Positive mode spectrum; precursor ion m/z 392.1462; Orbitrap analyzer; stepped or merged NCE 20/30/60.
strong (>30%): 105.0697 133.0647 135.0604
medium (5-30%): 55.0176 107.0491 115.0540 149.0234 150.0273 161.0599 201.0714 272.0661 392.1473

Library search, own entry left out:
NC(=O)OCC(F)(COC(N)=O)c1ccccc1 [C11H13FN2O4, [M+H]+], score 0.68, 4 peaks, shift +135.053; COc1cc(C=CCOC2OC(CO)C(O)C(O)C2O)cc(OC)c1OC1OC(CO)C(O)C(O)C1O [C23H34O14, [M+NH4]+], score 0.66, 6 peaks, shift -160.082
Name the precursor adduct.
[M+H-H2O]+
Formulas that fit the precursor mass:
C15H24FN3O9 (-0.4 ppm), C24H21F2NO3 (+1.3 ppm), C12H25ClN9O3P (-2.8 ppm); 76 CHNOPSFCl formulas within 5 ppm
Determine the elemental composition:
C24H21F2NO3
Peak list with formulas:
201.0714 C13H10FO+; 161.0599 C10H9O2+; 135.0604 C9H8F+; 133.0647 C9H9O+; 115.0540 C9H7+; 107.0491 C7H7O+; 105.0697 C8H9+; 55.0176 C3H3O+
What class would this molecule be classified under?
Organoheterocyclic compounds > Lactams > Beta lactams
In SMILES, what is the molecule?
O=C1C(CCC(O)c2ccc(F)cc2)C(c2ccc(O)cc2)N1c1ccc(F)cc1
What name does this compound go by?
Ezetimibe
